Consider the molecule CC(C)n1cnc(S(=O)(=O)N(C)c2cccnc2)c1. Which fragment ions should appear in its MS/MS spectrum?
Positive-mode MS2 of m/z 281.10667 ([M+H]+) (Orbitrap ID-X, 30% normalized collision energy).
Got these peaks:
Masse 281.10718, Int. 0.38 "C12H17N4O2S+"; Masse 239.05980, Int. 0.06 "C9H11N4O2S+"; Masse 217.14506, Int. 0.03; Masse 191.04858, Int. 0.80; Masse 175.09804, Int. 0.16; Masse 157.04306, Int. 0.03 "C6H9N2OS+"; Masse 125.07090, Int. 0.21; Masse 124.06303, Int. 0.03; Masse 111.09161, Int. 0.62 "C6H11N2+"; Masse 109.07593, Int. 0.03 "C6H9N2+"; Masse 108.06809, Int. 1.00 "C6H8N2+"; Masse 107.06032, Int. 0.27 "C6H7N2+"; Masse 79.04158, Int. 0.02 "C5H5N+"; Masse 70.06503, Int. 0.06; Masse 69.04464, Int. 0.05 "C3H5N2+"
